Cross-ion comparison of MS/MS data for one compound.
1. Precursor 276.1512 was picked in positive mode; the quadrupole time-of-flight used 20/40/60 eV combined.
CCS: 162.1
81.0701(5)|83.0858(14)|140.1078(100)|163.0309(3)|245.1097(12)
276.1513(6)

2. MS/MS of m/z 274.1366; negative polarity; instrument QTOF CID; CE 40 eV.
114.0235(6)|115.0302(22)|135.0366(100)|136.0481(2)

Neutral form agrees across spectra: 275.1439 from 276.1512 as [M+H]+; 275.1439 from 274.1366 as [M-H]-.
State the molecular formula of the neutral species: C15H18FN3O. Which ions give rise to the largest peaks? from the [M+H]+ precursor, 245.1097 C14H14FN2O+, 140.1078 C8H14NO+, 83.0858 C6H11+, 81.0701 C6H9+. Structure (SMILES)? CNC(=O)C1CCC(Nc2cccc(F)c2C#N)CC1.
